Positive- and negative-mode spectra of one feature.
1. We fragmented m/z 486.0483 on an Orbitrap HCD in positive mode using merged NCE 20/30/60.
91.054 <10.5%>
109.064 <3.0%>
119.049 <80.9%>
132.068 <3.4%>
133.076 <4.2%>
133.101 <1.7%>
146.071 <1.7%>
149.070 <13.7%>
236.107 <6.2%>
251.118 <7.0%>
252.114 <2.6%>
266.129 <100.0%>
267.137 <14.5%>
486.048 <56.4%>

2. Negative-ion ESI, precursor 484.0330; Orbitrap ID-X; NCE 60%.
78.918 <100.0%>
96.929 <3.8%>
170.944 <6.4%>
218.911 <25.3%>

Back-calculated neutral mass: 485.0410 from 486.0483 as [M+H]+, 485.0403 from 484.0330 as [M-H]-.
What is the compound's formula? C22H20BrN3O3S. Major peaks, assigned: from the [M+H]+ precursor, 266.129 C16H16N3O+; 251.118 C16H15N2O+; 236.107 C16H14NO+; 119.049 C8H7O+; 91.054 C7H7+. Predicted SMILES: CC(=NNS(=O)(=O)c1ccc(Br)cc1)c1ccc(NC(=O)c2ccccc2C)cc1.
